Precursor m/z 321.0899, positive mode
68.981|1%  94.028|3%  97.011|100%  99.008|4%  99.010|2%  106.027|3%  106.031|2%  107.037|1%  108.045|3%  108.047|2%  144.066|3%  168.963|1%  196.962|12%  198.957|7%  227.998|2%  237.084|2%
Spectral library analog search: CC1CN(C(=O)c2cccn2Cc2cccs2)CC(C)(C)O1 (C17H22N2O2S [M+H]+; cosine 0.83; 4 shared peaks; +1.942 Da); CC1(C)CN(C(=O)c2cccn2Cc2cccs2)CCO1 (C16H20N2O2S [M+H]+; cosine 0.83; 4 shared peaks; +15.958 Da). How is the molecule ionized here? [M+H]+. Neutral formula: C15H16N2O4S. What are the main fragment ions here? 108.045 C6H6NO+; 106.027 C6H4NO+; 99.008 C4H3O3+; 97.011 C5H5S+; 94.028 C5H4NO+. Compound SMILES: O=C(O)C1CN(C(=O)c2cccn2Cc2cccs2)CCO1. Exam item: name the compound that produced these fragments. 4-{1-[(thiophen-2-yl)methyl]-1H-pyrrole-2-carbonyl}morpholine-2-carboxylic acid. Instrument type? Bruker timsTOF Pro 2. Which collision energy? 40 eV. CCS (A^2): 161.1.
